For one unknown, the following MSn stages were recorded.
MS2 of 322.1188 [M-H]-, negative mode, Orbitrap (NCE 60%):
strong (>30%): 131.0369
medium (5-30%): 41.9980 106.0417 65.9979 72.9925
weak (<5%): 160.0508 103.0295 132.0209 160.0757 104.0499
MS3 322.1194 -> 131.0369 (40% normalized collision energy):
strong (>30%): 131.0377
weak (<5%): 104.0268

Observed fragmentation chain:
C18H16N3O3- -(C10H11N2O2)-> C8H5NO-
{"formula": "C18H17N3O3", "smiles": "CCOc1ccc(CC(=O)Nc2cc(-c3cccnc3)no2)cc1", "name": "2-(4-ETHOXYPHENYL)-N-[3-(PYRIDIN-3-YL)-1,2-OXAZOL-5-YL]ACETAMIDE"}
